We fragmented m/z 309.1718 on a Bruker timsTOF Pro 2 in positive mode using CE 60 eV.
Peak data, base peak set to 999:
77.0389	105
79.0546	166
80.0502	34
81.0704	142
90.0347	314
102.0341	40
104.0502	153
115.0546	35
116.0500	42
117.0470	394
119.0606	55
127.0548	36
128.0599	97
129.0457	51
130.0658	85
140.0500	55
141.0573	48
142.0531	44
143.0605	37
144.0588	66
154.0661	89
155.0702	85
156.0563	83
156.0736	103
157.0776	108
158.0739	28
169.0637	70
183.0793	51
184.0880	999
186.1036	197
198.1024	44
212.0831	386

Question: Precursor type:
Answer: [M+H]+
Question: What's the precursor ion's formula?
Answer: C18H21N4O+
Question: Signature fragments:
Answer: 77.0389 = phenyl
Question: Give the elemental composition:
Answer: C18H20N4O
Question: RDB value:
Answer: 11
Question: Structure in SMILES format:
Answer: O=C(c1ccc(-c2nc(C3CC3)n[nH]2)cc1)N1CC2CCC1C2
